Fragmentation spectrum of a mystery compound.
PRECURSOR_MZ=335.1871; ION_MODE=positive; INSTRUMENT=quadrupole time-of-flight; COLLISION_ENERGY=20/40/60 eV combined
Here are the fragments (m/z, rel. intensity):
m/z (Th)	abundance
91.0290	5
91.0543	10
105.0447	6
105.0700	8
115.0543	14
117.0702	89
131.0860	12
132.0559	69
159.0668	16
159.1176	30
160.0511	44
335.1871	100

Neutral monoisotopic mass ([M+H]+): 335.1871 - 1.0073 = 334.1798 Da
We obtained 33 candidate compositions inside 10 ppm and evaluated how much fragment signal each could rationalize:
C20H22N4O +1.4 ppm, 100%
C17H23FN4O2 -2.0 ppm, 100%
C19H26O5 +5.4 ppm, 74%
C13H19FN10 +6.0 ppm, 85%
C17H26N4OS -8.7 ppm, 100%
Fragment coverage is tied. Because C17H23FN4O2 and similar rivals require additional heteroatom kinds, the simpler C20H22N4O is chosen (+1.4 ppm; RDBE 12).
The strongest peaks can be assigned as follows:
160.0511 C8H6N3O+, loss of C12H17N
159.1176 C12H15+, loss of C8H8N4O
159.0668 C8H7N4+, loss of C12H16O
132.0559 C7H6N3+, loss of C13H17NO
131.0860 C10H11+, loss of C10H12N4O
117.0702 C9H9+, loss of C11H14N4O
115.0543 C9H7+, loss of C11H16N4O
Note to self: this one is Cn1cnc2c(C(=O)NCC3CCc4ccccc4CC3)ccnc21, C20H22N4O.
